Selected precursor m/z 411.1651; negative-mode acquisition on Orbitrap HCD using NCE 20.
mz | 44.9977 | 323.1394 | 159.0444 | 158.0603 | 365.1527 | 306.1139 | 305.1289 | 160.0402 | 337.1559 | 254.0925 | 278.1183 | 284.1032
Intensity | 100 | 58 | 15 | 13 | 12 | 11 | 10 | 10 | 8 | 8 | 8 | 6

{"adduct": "[M+HCOO]-", "candidate_formulas": "C18H21F3N4O (+0.4 ppm), C17H28F2O4S (-2.0 ppm), C15H22F4N4O2 (-2.7 ppm); 35 CHNOPSFCl formulas within 5 ppm", "formula": "C18H21F3N4O", "rdbe": "9", "groups": "amide; tertiary amine; benzene ring; piperidine; pyrazole; trifluoromethyl", "smiles": "c1(CNC(=O)C2CCCN(CC(F)(F)F)C2)ccccc1-n1cccn1"}
